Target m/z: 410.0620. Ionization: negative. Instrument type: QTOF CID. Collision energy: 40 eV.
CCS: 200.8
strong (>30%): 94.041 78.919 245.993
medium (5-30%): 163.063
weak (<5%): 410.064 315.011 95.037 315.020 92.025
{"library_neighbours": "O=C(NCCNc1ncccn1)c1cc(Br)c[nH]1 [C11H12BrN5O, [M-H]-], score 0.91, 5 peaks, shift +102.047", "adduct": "[M-H]-", "formula": "C19H18BrN5O", "fragments": "245.993 C12H9BrN-, 163.063 C7H7N4O-, 94.041 C4H4N3-, 78.919 Br-", "smiles": "Cc1nc(-c2cccc(Br)c2)ccc1C(=O)NCCNc1ncccn1"}
